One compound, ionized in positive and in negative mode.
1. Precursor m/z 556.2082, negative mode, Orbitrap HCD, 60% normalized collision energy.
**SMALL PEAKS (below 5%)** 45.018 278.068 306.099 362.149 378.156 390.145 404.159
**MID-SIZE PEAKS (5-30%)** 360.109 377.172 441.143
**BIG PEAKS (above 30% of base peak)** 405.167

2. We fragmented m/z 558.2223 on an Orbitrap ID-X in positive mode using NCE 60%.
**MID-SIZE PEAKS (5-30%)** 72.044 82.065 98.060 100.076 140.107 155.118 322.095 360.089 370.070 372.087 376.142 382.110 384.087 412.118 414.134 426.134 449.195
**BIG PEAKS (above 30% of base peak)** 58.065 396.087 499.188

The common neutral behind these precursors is 557.2155 from 556.2082 as [M-H]-, 557.2150 from 558.2223 as [M+H]+.
{"formula": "C26H32ClN7O5", "fragments": "from the [M+H]+ precursor, 499.188 C24H28ClN6O4+, 155.118 C8H15N2O+, 100.076 C5H10NO+, 98.060 C5H8NO+, 58.065 C3H8N+", "smiles": "C1CC(C(=O)N(C)C)CCN1c1ncc(Cl)c(Nc2cc(OC)c3c(c2)cc(OCC(=O)NC)c(=O)n3C)n1"}
